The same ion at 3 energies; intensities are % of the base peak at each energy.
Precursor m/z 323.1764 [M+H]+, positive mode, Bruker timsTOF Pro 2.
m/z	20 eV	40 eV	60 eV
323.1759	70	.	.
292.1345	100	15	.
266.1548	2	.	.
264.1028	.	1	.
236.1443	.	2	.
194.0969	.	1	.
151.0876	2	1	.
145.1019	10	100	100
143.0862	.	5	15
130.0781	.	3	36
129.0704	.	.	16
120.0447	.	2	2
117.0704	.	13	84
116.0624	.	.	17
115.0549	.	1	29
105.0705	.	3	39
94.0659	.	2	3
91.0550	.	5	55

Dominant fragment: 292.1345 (C19H18NO2+) at low energy, 145.1019 (C11H13+) at high energy.
1. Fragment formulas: 292.1345 C19H18NO2+; 145.1019 C11H13+; 143.0862 C11H11+; 130.0781 C10H10+; 129.0704 C10H9+; 117.0704 C9H9+; 116.0624 C9H8+; 115.0549 C9H7+
2. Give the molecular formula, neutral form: C20H22N2O2
3. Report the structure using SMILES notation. CNC(=O)c1cccc(NC(=O)C2(C)CCCc3ccccc32)c1
4. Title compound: 1-methyl-N-[3-(methylcarbamoyl)phenyl]-1,2,3,4-tetrahydronaphthalene-1-carboxamide
